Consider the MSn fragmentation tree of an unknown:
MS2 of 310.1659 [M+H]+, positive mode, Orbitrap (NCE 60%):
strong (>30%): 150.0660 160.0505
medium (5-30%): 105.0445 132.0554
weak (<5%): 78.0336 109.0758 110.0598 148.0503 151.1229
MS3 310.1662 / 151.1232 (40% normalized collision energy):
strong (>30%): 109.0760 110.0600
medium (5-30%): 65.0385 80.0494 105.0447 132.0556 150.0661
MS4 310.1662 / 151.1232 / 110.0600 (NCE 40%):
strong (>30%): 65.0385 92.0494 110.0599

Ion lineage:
C17H20N5O+, minus C8H5N3O gives C9H15N2+
{"formula": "C17H19N5O", "smiles": "c1(C(=O)N(Cc2ccccn2)C(C)C)cnc2n[nH]c(C)c2c1"}
